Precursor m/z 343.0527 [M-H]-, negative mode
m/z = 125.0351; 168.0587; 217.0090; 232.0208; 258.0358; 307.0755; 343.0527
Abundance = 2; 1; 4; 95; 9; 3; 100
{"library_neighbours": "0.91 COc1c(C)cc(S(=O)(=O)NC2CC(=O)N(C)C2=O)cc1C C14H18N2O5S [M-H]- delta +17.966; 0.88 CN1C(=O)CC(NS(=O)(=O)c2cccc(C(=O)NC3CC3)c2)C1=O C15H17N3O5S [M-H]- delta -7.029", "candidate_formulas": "C14H17ClN2O4S (+0.6 ppm), C12H16N4O4S2 (-3.8 ppm), C11H17FO9S (+6.5 ppm); 121 CHNOPSFCl formulas within 10 ppm", "formula": "C14H17ClN2O4S", "groups": "imide; sulfonamide; benzene ring; aryl chloride", "name": "2-chloro-N-(1-methyl-2,5-dioxopyrrolidin-3-yl)-5-(propan-2-yl)benzene-1-sulfonamide", "smiles": "CC(C)c1ccc(Cl)c(S(=O)(=O)NC2CC(=O)N(C)C2=O)c1", "instrument": "Bruker timsTOF Pro 2", "collision_energy": "20 eV", "ccs": "177.2"}
